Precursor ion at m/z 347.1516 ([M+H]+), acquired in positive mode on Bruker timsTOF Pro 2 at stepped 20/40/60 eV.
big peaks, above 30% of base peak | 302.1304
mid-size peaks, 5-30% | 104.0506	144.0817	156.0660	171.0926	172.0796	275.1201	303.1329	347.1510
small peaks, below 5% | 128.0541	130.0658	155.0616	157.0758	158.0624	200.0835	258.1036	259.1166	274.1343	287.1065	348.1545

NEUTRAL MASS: 346.1430
PRECURSOR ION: C20H19N4O2+
FRAGMENTS: 302.1304 C19H16N3O+; 200.0835 C11H10N3O+; 158.0624 C10H8NO+; 155.0616 C10H7N2+; 104.0506 C7H6N+
NEUTRAL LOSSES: CH3NO (formamide (or NH3 + CO)) to 302.1304
FORMULA: C20H18N4O2
RDBE: 14
GROUPS: amide; benzene ring
SMILES: CC(NC(=O)c1cnnc(-c2ccccc2)c1)(C(N)=O)c1ccccc1
